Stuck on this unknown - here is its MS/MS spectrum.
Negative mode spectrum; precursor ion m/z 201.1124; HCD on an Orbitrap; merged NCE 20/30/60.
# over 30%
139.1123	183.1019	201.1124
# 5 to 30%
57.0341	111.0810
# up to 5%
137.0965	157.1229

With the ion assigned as [M-H]-, the free molecule has mass 201.1124 + 1.0073 = 202.1197.
There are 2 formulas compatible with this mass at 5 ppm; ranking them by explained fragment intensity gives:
C10H18O4 -4.1 ppm, 100%
C11H19FS +2.6 ppm, 0%
Unlike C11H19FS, C10H18O4 can explain m/z 139.1123, namely as C9H15O-.
C10H18O4 (-4.1 ppm, RDBE 2) gives the best fit to the product ions.
Product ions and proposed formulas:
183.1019 C10H15O3-, loss of water (H2O)
139.1123 C9H15O-, loss of CH2O3
111.0810 C7H11O-, loss of C3H6O3
57.0341 C3H5O-, loss of C7H12O3
The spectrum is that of sebacic acid, C10H18O4, SMILES O=C(O)CCCCCCCCC(=O)O.
Isomers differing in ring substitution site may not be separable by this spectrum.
